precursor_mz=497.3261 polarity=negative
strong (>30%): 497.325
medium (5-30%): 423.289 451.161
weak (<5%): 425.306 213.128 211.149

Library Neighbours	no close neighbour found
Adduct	[M-H]-
Neutral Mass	498.3345
Formula	C31H46O5
Precursor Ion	C31H45O5-
Fragments	423.289 C28H39O3-
Class	Prenol lipids / Triterpenoids
Np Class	Terpenoids / Triterpenoids
Smiles	C=C(CCC(C(=O)O)C1C(O)CC2(C)C3=CCC(C(=C)C)C(C)(CCC(=O)O)C3=CCC12C)C(C)C
Name	Poricoic acid A
Main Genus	Wolfiporia
Instrument	Orbitrap ID-X, MSn scans merged into one pseudo-MS2
Collision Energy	stepped or merged NCE 20/40/45/60
